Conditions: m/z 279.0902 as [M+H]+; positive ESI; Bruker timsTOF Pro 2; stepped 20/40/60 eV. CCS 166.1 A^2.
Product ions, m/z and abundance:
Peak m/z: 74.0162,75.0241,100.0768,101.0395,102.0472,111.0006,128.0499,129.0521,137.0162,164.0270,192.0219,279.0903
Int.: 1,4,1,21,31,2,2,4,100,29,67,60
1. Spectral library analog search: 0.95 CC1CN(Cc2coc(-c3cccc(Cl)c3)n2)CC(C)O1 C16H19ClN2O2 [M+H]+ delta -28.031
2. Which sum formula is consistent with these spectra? C14H15ClN2O2
3. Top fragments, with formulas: 192.0219 C10H7ClNO+; 164.0270 C9H7ClN+; 75.0241 C6H3+
4. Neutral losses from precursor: C4H9NO (morpholine) to 192.0219
5. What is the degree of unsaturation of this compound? 8
6. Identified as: 4-{[2-(3-chlorophenyl)-1,3-oxazol-4-yl]methyl}morpholine
7. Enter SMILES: Clc1cccc(-c2nc(CN3CCOCC3)co2)c1
